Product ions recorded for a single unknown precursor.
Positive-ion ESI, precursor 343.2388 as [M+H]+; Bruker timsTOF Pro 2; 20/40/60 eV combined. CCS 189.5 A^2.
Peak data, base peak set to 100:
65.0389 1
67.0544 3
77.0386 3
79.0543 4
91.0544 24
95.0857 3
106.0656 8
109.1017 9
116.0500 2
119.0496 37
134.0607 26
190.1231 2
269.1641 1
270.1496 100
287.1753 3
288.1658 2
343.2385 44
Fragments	270.1496 C17H20NO2+; 134.0607 C8H8NO+; 119.0496 C8H7O+
Formula	C21H30N2O2
Rdbe	8
Smiles	CCC(C)NC(=O)c1cccc(CNC(=O)CC2CC3CCC2C3)c1
